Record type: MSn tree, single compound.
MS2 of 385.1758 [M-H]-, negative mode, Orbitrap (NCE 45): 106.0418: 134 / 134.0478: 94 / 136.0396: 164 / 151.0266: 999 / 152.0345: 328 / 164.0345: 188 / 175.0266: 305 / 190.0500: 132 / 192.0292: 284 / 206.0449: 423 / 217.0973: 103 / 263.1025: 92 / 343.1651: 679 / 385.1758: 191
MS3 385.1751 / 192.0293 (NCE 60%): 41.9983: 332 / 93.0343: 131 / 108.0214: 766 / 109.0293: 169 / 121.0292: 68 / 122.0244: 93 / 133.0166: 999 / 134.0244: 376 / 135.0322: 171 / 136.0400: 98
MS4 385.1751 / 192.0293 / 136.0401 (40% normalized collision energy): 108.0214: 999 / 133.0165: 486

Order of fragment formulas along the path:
C21H25N2O5-, minus C12H19NO gives C9H6NO4-, minus C2O2 gives C7H6NO2-
formula	C21H26N2O5
smiles	COc1ccc(CC(C)(C)NCC(O)c2cc(O)cc3c2OCC(=O)N3)cc1
name	Olodaterol
